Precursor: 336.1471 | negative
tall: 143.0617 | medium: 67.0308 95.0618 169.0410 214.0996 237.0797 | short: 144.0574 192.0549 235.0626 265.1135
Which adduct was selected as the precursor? [M-H]-
Anyone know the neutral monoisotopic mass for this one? 337.1539
From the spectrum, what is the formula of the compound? C18H19N5O2
Formula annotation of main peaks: 214.0996 C12H12N3O-, 143.0617 C9H7N2-, 67.0308 C3H3N2-
Neutral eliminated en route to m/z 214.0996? C6H6N2O
Structure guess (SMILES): CCNC(=O)c1cc(NC(=O)c2cnn(CC)c2)nc2ccccc12
Compound: N-ethyl-2-(1-ethyl-1H-pyrazole-4-amido)quinoline-4-carboxamide
MS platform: Bruker timsTOF Pro 2
Which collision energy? 40 eV
CCS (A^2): 191.3
